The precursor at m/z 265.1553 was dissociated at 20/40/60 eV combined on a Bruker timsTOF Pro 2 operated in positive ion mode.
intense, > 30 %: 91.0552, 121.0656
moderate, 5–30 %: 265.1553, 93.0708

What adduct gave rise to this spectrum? [M+H]+
Annotated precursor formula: C14H21N2O3+
Fragmentation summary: 121.0656 C8H9O+; 93.0708 C7H9+; 91.0552 C7H7+
Characteristic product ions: 91.0552 = benzyl/tropylium
Elemental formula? C14H20N2O3
Proposed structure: COc1ccccc1CN(C)C(=O)C1CNCCO1
